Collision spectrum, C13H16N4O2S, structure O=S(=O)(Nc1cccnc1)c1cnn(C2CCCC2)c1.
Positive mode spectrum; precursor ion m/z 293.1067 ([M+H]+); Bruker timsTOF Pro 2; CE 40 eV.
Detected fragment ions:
Mz: [67.042, 69.045, 93.045, 94.053, 157.007, 225.045, 293.107]
rel: [136, 31, 144, 1000, 164, 152, 44]
assignment: [null, "C3H5N2+", "C5H5N2+", "C5H6N2+", "C5H5N2O2S+", "C8H9N4O2S+", "C13H17N4O2S+"]
CCS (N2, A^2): 174.5
